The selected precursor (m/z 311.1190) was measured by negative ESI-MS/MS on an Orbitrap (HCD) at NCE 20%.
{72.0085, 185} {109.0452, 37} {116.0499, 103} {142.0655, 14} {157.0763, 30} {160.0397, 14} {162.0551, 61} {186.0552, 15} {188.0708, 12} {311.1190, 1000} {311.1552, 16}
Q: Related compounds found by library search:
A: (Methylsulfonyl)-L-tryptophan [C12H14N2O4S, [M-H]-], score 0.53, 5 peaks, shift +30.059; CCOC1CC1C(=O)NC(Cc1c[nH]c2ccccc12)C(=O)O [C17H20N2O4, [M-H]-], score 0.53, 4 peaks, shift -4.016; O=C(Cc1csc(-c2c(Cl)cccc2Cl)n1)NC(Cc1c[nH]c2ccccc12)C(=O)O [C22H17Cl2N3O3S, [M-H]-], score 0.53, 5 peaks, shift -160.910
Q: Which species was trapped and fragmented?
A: [M-H]-
Q: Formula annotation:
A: C18H17FN2O2
Q: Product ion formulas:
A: 162.0551 C9H8NO2-; 116.0499 C8H6N-; 109.0452 C7H6F-; 72.0085 C2H2NO2-
Q: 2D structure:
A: O=C(O)C(Cc1c[nH]c2ccccc12)NCc1ccccc1F
Q: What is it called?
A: N-(2-fluorobenzyl)tryptophan
